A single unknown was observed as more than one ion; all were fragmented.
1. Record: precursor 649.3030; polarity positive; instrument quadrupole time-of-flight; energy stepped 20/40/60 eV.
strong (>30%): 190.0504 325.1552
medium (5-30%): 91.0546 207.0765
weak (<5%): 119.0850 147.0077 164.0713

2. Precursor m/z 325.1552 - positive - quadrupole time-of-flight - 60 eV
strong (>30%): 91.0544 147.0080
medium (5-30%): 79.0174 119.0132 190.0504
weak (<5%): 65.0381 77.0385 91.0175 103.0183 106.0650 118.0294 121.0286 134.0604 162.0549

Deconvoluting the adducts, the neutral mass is 324.1479 from 649.3030 as [2M+H]+, 324.1479 from 325.1552 as [M+H]+.
Which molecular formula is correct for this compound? C19H20N2O3. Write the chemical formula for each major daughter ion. from the [M+H]+ precursor, 190.0504 C10H8NO3+; 147.0080 C8H3O3+; 119.0132 C7H3O2+; 91.0544 C7H7+; 91.0175 C6H3O+. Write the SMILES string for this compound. CC(CNC(=O)c1ccc2c(c1)C(=O)NCCO2)c1ccccc1. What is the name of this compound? 5-oxo-N-(2-phenylpropyl)-2,3,4,5-tetrahydro-1,4-benzoxazepine-7-carboxamide.
